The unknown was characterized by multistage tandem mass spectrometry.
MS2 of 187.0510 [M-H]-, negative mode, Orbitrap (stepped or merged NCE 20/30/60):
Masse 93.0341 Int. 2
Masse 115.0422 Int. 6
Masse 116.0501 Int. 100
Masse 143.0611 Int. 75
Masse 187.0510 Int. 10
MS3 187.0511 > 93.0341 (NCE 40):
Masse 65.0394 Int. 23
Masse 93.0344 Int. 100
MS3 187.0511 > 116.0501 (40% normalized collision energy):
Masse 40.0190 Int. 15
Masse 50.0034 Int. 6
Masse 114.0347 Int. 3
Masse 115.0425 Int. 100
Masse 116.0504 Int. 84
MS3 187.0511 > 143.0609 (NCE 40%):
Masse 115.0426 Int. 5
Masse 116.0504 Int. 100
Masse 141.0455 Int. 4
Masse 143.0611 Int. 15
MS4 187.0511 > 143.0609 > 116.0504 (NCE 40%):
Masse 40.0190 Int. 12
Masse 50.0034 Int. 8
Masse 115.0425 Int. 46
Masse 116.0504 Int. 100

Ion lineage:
C10H7N2O2- -(C4H2N2O)-> C6H5O-
C10H7N2O2- -(CO2)-> C9H7N2- -(CHN)-> C8H6N-
formula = C10H8N2O2
smiles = O=C(O)c1ccccc1-c1cn[nH]c1
name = 2-(1H-pyrazol-4-yl)benzoic acid
